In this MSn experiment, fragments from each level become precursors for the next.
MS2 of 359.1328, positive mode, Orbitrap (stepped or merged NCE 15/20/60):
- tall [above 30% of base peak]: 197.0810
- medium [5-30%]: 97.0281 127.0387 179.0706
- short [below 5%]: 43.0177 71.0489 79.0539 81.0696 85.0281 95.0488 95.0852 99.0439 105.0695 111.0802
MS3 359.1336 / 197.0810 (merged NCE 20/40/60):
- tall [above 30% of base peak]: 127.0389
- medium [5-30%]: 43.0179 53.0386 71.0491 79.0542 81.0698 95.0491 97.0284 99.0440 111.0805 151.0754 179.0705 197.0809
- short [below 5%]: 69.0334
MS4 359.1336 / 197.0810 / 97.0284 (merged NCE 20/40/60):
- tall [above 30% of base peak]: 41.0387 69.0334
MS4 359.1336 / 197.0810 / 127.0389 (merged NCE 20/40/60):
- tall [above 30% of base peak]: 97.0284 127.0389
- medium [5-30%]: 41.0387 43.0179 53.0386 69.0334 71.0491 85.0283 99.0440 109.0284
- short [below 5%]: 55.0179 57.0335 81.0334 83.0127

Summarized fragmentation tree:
C16H23O9+, minus C6H10O5 gives C10H13O4+, minus C5H8O2 gives C5H5O2+
C16H23O9+, minus C6H10O5 gives C10H13O4+, minus C4H6O gives C6H7O3+
- Ion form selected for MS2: [M+H]+
- Which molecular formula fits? C16H22O9
- Connectivity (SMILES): C=CC1C(OC2OC(CO)C(O)C(O)C2O)OC=C2C(=O)OCCC21
- Name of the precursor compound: Sweroside
- Anyone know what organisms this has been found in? Swertia japonica, Lonicera japonica, Gentiana lutea, Swertia punicea and 72 more
